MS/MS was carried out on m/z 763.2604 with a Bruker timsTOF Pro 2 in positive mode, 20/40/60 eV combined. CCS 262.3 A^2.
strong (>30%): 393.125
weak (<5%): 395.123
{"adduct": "[2M+Na]+", "formula": "C20H22N2O3S"}
